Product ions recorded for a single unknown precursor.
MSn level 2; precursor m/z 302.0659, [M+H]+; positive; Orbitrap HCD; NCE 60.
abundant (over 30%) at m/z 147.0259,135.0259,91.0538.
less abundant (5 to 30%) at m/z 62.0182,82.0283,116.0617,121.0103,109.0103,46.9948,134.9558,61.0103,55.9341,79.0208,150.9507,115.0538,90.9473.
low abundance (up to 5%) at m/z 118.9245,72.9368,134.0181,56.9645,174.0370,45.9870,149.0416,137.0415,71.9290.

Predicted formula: C16H15NOS2. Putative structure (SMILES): O=C1NCCC1(Sc1ccccc1)Sc1ccccc1.
